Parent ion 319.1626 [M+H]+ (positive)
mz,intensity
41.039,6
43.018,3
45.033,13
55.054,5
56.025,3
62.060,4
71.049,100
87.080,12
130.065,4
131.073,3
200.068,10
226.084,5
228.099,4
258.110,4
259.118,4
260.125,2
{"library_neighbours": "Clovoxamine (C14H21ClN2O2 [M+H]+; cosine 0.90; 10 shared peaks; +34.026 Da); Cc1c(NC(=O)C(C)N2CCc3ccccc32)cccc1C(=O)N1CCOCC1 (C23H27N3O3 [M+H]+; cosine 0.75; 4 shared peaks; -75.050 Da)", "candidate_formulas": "C15H21F3N2O2 (-0.6 ppm), C9H23FN4O7 (+0.8 ppm), C16H25F2O2P (-2.2 ppm), C7H24Cl2N10 (-2.9 ppm), C18H23FN2S (-4.0 ppm); 16 CHNOPSFCl formulas within 5 ppm", "formula": "C15H21F3N2O2", "precursor_ion": "C15H22F3N2O2+", "class": "Trifluoromethylbenzenes", "name": "fluvoxamine", "smiles": "COCCCCC(=NOCCN)c1ccc(C(F)(F)F)cc1", "instrument": "Orbitrap ID-X, MSn scans merged into one pseudo-MS2", "collision_energy": "NCE 15/20/30/40/60 merged"}
